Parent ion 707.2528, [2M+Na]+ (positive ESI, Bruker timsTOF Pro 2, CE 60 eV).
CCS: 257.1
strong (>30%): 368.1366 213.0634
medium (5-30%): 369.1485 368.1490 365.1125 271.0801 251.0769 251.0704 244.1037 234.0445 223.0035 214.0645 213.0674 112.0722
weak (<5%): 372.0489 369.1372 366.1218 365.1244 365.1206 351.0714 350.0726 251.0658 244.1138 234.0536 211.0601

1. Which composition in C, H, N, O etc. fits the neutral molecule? C15H17F3N4O2
2. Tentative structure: CC(C)(CO)NC(=O)Nc1cnn(-c2ccccc2)c1C(F)(F)F
